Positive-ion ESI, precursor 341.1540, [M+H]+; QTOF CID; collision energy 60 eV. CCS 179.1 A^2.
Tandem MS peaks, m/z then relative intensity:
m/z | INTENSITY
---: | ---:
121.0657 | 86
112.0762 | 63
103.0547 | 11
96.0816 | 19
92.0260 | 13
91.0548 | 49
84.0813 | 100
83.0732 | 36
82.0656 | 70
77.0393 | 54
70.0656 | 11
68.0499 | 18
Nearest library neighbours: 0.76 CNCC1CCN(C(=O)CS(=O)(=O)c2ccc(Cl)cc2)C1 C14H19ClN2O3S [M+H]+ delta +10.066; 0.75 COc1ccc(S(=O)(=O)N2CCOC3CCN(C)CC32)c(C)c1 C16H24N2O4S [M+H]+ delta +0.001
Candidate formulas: C16H22ClFN4O (+0.3 ppm), C16H24N2O4S (+3.1 ppm), C14H26F2N2OS2 (+3.7 ppm); 59 CHNOPSFCl formulas within 10 ppm
What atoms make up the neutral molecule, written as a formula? C16H24N2O4S
Which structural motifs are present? amide; sulfonamide; benzene ring; pyrrolidine
Identify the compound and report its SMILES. CCOc1cccc(S(=O)(=O)N(C)CC2CCN(C(C)=O)C2)c1
